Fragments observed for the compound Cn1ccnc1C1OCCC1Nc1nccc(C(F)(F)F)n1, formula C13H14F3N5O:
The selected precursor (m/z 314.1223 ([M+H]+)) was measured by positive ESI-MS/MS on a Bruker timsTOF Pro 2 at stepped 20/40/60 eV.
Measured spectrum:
83.0608 [61] C4H7N2+ | 95.0607 [81] C5H7N2+ | 107.0608 [43] C6H7N2+ | 109.0766 [68] | 121.0768 [122] | 123.0560 [99] C6H7N2O+ | 123.0923 [211] | 133.0767 [188] | 147.0171 [84] C5H2F3N2+ | 151.0872 [324] C8H11N2O+ | 176.0438 [75] C6H5F3N3+ | 214.0595 [116] C9H7F3N3+ | 232.0698 [71] C9H9F3N3O+ | 284.1128 [120] C12H13F3N5+ | 296.1122 [279] C13H13F3N5+ | 314.1233 [1000] C13H15F3N5O+
